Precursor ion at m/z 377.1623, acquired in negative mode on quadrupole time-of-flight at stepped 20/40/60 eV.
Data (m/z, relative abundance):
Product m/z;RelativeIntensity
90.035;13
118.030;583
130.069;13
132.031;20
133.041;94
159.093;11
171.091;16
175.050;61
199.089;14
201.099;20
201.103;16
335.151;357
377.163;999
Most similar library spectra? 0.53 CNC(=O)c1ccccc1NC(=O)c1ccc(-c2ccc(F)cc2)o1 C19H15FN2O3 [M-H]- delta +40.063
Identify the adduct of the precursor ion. [M-H]-
What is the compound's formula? C21H22N4O3
Resolved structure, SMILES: COc1ccccc1-c1nnc(CN2CCc3c(cccc3NC(C)=O)C2)o1
